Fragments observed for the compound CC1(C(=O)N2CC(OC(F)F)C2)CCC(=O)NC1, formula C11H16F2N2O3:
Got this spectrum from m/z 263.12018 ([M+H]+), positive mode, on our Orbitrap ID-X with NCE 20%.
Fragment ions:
263.12009 (874) [C11H17F2N2O3+] | 234.09374 (807) [C10H14F2NO3+] | 206.09878 (58) [C9H14F2NO2+] | 195.11266 (116) [C10H15N2O2+] | 166.08626 (71) [C9H12NO2+] | 140.07056 (45) [C7H10NO2+] | 138.09145 (20) [C8H12NO+] | 136.05701 (23) [C5H8F2NO+] | 124.05671 (153) [C4H8F2NO+] | 112.07558 (1000) [C6H10NO+]
